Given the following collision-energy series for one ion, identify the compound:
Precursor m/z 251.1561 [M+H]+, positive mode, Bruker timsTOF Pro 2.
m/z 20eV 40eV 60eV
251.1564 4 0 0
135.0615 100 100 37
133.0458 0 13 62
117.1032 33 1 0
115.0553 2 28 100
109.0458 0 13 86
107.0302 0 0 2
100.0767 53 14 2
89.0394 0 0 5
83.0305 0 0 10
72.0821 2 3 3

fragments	135.0615 C9H8F+; 133.0458 C9H6F+; 117.1032 C5H13N2O+; 109.0458 C7H6F+; 100.0767 C5H10NO+
formula	C14H19FN2O
smiles	CC(C)(CNC1CCc2ccc(F)cc21)C(N)=O
name	3-[(6-fluoro-2,3-dihydro-1H-inden-1-yl)amino]-2,2-dimethylpropanamide
